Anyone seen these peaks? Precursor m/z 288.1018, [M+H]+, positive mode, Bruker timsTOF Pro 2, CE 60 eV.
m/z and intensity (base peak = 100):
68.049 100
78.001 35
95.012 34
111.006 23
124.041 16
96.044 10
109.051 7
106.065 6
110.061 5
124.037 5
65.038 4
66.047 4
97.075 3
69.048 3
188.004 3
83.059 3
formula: C11H17N3O4S
fragments: 95.012 C5H3O2+, 78.001 CH4NOS+, 68.049 C4H6N+
name: N-methyl-5-(3-methylpiperazine-1-carbonyl)furan-2-sulfonamide
smiles: CNS(=O)(=O)c1ccc(C(=O)N2CCNC(C)C2)o1
